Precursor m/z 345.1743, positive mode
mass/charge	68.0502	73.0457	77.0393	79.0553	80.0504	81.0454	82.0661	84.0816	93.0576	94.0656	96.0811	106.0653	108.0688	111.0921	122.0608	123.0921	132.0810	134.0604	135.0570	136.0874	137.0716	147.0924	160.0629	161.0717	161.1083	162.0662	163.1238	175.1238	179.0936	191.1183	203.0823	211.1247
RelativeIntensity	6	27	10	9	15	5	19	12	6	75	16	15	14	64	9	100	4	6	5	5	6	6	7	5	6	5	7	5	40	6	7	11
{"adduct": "[M+H]+", "formula": "C15H22F2N4O3", "fragments": "136.0874 C7H10N3+, 106.0653 C7H8N+, 96.0811 C6H10N+, 94.0656 C6H8N+, 84.0816 C5H10N+, 82.0661 C5H8N+, 73.0457 C4H6F+, 68.0502 C4H6N+", "smiles": "CC(F)(F)CCC(=O)N1CCC(c2n[nH]c(C(=O)OCC)n2)CC1", "instrument": "Bruker timsTOF Pro 2", "collision_energy": "60 eV", "ccs": "175.2"}
